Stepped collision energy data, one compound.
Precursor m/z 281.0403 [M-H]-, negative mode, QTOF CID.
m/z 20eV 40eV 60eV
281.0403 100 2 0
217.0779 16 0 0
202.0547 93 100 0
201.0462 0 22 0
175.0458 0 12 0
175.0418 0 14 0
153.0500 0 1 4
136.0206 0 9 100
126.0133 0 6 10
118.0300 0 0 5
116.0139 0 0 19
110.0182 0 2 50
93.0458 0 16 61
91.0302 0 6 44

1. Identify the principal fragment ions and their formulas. 110.0182 C6H3FO-; 93.0458 C5H5N2-; 91.0302 C5H3N2-
2. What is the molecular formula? C12H11FN2O3S
3. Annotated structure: c1ccnc(NS(=O)(=O)c2ccc(F)c(OC)c2)c1
